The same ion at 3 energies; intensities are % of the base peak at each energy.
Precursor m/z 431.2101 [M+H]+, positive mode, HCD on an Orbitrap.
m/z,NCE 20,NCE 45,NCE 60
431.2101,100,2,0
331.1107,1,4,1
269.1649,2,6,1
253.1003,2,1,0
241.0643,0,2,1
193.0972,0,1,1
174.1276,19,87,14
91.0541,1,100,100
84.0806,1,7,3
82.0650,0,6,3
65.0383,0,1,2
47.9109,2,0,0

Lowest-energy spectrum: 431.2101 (C22H31N4O3S+) on top. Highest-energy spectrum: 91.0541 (C7H7+) on top.
FORMULA: C22H30N4O3S
SMILES: CCN1CCCn2cc(S(=O)(=O)NC3CCN(Cc4ccccc4)CC3)cc2C1=O
NAME: N-(1-BENZYLPIPERIDIN-4-YL)-2-ETHYL-1-OXO-1H,2H,3H,4H,5H-PYRROLO[1,2-A][1,4]DIAZEPINE-8-SULFONAMIDE
